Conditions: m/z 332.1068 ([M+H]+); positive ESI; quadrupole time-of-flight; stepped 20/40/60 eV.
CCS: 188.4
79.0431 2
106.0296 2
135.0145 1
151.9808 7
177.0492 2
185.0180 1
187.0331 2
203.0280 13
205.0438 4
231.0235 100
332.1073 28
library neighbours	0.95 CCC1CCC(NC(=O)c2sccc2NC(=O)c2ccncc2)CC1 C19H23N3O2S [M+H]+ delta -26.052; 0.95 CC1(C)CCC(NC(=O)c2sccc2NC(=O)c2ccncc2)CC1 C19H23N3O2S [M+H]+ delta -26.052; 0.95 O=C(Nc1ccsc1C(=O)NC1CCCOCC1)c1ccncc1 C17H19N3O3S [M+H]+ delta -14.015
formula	C16H17N3O3S
precursor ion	C16H18N3O3S+
fragments	231.0235 C11H7N2O2S+, 205.0438 C10H9N2OS+, 203.0280 C10H7N2OS+, 151.9808 C6H2NO2S+
smiles	O=C(Nc1ccsc1C(=O)NC1CCCOC1)c1ccncc1
